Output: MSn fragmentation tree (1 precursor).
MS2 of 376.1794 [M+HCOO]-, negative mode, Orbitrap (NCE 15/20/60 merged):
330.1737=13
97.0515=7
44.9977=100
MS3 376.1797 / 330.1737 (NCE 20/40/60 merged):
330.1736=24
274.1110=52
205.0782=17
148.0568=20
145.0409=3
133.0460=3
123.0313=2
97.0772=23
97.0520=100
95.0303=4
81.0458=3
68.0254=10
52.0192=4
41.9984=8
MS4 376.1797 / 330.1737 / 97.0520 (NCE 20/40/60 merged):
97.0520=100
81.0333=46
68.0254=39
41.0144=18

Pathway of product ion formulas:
C18H23FN5O3-, minus CH2O2 gives C17H21FN5O-, minus C14H16FNO gives C3H5N4-
Which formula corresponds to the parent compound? C17H22FN5O. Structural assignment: CC(C)(C)n1ncnc1CNC(=O)NC1CCc2cc(F)ccc21.
